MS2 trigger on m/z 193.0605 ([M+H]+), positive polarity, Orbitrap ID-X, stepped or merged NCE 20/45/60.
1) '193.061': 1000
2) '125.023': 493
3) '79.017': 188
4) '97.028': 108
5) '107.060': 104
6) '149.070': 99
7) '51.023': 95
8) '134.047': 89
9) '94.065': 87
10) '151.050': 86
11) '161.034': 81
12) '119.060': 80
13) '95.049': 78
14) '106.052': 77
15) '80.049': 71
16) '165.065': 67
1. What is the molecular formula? C9H8N2O3
2. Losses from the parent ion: CO2 (carbon dioxide) to 149.070
3. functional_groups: carboxylic acid, benzene ring, imidazole
4. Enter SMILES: Cn1c(=O)[nH]c2cc(C(=O)O)ccc21
